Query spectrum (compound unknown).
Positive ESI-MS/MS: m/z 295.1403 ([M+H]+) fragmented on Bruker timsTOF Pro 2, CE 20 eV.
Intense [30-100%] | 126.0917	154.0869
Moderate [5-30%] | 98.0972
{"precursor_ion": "C13H19N4O4+", "fragments": "154.0869 C8H12NO2+; 126.0917 C7H12NO+; 98.0972 C6H12N+", "formula": "C13H18N4O4", "rdbe": "7", "smiles": "O=C(O)Cn1ccc(NC(=O)CN2CCCCCC2=O)n1"}
